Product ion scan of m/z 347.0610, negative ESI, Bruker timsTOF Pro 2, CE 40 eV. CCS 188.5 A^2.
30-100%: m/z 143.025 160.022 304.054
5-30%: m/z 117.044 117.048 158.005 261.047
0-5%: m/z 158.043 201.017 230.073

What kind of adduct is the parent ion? [M-H]-
Which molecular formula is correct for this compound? C18H12N4O2S
Major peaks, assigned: 261.047 C16H9N2S-; 160.022 C9H6NS-; 158.005 C9H4NS-; 143.025 C8H3N2O-; 117.044 C7H5N2-
Calc. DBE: 15
Inferred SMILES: O=C(Nc1ccc(-c2nnco2)cc1)c1csc(-c2ccccc2)n1
